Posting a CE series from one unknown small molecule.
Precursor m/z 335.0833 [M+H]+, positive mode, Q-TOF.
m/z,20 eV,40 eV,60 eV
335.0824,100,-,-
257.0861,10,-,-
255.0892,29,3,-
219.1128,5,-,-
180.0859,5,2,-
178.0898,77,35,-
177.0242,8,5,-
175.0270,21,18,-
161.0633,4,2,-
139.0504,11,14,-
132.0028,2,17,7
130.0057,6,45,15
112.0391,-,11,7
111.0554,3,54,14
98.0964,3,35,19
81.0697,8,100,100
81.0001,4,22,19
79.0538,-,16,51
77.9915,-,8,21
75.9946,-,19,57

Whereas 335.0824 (C13H20ClN2O4S+) is the most intense fragment under gentle conditions, 81.0697 (C6H9+) prevails under harsh ones.
Give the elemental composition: C13H19ClN2O4S. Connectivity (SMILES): Cc1noc(Cl)c1CC(=O)NC1CCCC(S(C)(=O)=O)C1.
